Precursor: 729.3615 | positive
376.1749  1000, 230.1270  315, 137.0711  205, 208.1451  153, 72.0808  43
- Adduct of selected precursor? [2M+Na]+
- Mass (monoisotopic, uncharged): 353.1852
- Predicted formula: C19H23N5O2
- Ion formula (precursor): C38H46N10NaO4+
- Fragment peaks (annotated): 376.1749 C19H23N5NaO2+, 72.0808 C4H10N+
- Substructure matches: amide, benzene ring, pyrazole
- Connectivity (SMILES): CCC(C)(NC(=O)c1ccccc1)c1noc(-c2cc(C(C)C)[nH]n2)n1
- Instrument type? Bruker timsTOF Pro 2
- Energy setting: 60 eV
- CCS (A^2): 281.5
